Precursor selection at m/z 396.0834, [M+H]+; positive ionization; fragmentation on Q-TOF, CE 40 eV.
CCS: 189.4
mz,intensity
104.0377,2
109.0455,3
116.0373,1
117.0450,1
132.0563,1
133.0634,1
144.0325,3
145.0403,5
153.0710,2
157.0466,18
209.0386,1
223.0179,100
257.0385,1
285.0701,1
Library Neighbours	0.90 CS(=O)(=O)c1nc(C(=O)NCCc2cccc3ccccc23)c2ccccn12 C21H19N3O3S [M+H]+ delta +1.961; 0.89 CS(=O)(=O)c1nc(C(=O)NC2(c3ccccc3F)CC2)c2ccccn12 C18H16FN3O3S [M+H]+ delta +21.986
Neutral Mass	395.0751
Candidate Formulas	C17H15F2N3O4S (+2.5 ppm), C19H13F4NO4 (-4.9 ppm), C15H19ClFNO8 (-5.6 ppm), C10H16ClFN9O3P (-6.3 ppm); 179 CHNOPSFCl formulas within 10 ppm
Formula	C17H15F2N3O4S
Smiles	CS(=O)(=O)c1nc(C(=O)NCc2cccc(OC(F)F)c2)c2ccccn12
